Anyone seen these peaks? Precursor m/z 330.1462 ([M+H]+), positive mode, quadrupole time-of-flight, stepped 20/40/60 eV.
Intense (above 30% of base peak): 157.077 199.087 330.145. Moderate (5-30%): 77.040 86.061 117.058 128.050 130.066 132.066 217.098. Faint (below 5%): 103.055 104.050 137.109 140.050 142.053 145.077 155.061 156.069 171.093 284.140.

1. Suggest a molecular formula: C17H19N3O4
2. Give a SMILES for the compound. O=C(O)C1COCCN1C(=O)CCc1cnn(-c2ccccc2)c1
3. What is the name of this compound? 4-[3-(1-phenyl-1H-pyrazol-4-yl)propanoyl]morpholine-3-carboxylic acid
